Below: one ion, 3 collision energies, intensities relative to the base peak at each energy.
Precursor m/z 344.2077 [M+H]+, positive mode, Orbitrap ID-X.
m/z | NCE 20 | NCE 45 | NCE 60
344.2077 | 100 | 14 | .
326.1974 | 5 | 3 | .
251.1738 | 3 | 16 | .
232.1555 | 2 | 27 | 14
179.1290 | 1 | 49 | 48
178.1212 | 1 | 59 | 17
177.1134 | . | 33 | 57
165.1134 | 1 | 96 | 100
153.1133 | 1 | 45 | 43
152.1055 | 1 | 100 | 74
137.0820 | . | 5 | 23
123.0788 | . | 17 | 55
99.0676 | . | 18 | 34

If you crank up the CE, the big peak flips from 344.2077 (C18H26N5O2+) to 165.1134 (C8H13N4+).
Key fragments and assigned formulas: 232.1555 C12H18N5+; 179.1290 C9H15N4+; 178.1212 C9H14N4+; 177.1134 C9H13N4+; 165.1134 C8H13N4+; 153.1133 C7H13N4+; 152.1055 C7H12N4+; 137.0820 C6H9N4+
Molecular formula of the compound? C18H25N5O2
Annotation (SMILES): Cc1nc(NCCNC(=O)C(C)Oc2ccccc2)cc(N(C)C)n1
